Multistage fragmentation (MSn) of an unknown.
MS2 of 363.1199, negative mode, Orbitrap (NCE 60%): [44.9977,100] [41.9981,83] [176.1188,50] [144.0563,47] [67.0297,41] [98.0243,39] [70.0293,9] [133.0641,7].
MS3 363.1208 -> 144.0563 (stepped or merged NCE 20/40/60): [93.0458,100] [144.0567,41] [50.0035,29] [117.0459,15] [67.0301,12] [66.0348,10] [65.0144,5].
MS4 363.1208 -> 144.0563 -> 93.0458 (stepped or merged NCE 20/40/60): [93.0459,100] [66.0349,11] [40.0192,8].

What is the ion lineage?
C18H15N6O3- -(C10H9N3O3)-> C8H6N3- -(C3HN)-> C5H5N2-
ADDUCT	[M-H]-
FORMULA	C18H16N6O3
SMILES	O=C(CCc1nc(-c2ccco2)no1)NCc1ccnc(-n2ccnc2)c1
